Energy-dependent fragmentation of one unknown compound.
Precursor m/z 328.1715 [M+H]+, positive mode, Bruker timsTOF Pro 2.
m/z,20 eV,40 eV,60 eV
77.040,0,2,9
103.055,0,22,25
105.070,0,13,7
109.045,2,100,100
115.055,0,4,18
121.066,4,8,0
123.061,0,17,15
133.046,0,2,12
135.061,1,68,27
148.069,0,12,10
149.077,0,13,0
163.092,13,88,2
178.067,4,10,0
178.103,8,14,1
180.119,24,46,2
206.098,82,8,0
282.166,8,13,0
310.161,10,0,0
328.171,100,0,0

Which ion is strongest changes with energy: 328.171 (C20H23FNO2+) at the low end, 109.045 (C7H6F+) at the high end.
- Formula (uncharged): C20H22FNO2
- Tentative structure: O=C(C(O)Cc1ccccc1)N1CCC(c2ccc(F)cc2)CC1
